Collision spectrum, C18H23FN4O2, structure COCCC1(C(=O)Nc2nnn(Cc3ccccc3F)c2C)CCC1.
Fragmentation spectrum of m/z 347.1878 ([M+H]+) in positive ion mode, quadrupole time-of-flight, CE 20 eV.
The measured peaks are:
79.055	3
81.071	32
83.086	5
109.046	8
113.097	66
141.092	100
207.101	3
221.120	26
297.152	4
315.162	8
329.179	8
347.188	77
CCS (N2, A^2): 181.7
